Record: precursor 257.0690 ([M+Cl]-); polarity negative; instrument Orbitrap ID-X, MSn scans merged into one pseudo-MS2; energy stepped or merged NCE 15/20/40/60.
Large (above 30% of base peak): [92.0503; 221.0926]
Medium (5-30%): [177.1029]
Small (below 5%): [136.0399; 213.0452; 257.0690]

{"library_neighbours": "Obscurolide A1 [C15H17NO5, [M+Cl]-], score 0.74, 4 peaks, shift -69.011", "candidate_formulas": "C6H15ClN6O (+0.1 ppm), C11H14N2O3 (-3.8 ppm), C11H17ClF2 (+4.1 ppm); 4 CHNOPSFCl formulas within 5 ppm", "formula": "C11H14N2O3", "neutral_losses": "ClH (hydrogen chloride) to 221.0926", "smiles": "CC(C)NC(=O)Nc1ccc(C(=O)O)cc1"}
